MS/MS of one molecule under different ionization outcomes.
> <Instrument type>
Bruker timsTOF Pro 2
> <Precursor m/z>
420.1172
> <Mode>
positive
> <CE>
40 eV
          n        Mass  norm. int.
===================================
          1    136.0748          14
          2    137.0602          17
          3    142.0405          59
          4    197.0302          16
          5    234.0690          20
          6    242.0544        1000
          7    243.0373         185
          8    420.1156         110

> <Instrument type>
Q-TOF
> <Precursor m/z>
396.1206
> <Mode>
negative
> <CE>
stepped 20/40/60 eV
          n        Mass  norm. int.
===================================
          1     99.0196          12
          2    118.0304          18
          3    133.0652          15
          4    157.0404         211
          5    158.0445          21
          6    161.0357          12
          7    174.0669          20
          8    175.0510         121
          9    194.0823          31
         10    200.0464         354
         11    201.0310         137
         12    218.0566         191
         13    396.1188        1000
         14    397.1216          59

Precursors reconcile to 397.1280 from 420.1172 as [M+Na]+, 397.1279 from 396.1206 as [M-H]-.
Question: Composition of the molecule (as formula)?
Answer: C20H19N3O6
Question: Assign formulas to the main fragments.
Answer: from the [M+Na]+ precursor, 242.0544 C10H9N3NaO3+
Question: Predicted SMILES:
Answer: COc1ccc(C(CC(=O)O)NC(=O)Cn2c(=O)[nH]c3ccccc3c2=O)cc1
